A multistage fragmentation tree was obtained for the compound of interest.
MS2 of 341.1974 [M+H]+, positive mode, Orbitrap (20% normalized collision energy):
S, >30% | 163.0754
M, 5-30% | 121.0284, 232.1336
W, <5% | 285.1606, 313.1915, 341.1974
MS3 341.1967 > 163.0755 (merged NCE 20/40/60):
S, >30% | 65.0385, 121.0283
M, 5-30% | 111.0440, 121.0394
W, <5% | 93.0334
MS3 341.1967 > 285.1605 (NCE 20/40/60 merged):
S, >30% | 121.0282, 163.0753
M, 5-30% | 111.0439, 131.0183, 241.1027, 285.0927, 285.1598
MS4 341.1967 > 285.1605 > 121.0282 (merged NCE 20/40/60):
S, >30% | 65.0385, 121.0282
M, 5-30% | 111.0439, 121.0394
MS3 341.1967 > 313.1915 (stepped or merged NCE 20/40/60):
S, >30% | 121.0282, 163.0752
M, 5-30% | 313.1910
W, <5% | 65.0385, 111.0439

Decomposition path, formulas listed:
C19H25N4O2+ -(C9H14N4)-> C10H11O2+
C19H25N4O2+ -(C2H4N2)-> C17H21N2O2+ -(C10H16N2)-> C7H5O2+
C19H25N4O2+ -(N2)-> C19H25N2O2+
Deduce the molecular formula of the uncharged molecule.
C19H24N4O2
Translate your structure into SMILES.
CC(C)Oc1ccc(C(=O)N2CCC(n3cc(C4CC4)nn3)C2)cc1
